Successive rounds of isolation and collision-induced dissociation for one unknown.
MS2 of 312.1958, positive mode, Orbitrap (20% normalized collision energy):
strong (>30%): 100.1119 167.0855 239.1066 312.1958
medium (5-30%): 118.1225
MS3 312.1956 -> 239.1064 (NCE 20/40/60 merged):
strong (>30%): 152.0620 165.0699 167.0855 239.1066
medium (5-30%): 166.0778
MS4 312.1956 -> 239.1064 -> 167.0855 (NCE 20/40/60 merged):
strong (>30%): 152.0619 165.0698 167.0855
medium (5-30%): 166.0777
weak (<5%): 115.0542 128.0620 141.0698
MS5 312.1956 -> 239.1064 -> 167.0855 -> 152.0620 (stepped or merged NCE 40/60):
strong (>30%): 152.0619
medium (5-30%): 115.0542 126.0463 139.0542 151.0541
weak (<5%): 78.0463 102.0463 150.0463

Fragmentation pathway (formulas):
C20H26NO2+ -(C4H11N)-> C16H15O2+ -(C3H4O2)-> C13H11+ -(CH3)-> C12H8+
1. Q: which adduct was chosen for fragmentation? [M+H]+
2. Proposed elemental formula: C20H25NO2
3. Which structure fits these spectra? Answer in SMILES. CCN(CC)CCOC(=O)C(c1ccccc1)c1ccccc1
4. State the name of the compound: adiphenine
